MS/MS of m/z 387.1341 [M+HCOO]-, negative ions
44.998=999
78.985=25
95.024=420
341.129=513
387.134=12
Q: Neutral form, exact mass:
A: 342.1362
Q: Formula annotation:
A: C14H22N4O4S
Q: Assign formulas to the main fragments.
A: 341.129 C14H21N4O4S-; 95.024 C4H3N2O-
Q: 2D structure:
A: CN(CC(=O)NC1CCC(Oc2ncccn2)CC1)S(C)(=O)=O
Q: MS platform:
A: Orbitrap ID-X
Q: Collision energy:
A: NCE 15
